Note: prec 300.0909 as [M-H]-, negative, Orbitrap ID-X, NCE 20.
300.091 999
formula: C16H16ClN3O
